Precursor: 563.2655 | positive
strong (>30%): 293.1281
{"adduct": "[2M+Na]+", "formula": "C13H19FN2O3", "instrument": "Bruker timsTOF Pro 2", "collision_energy": "stepped 20/40/60 eV", "ccs": "221.9"}
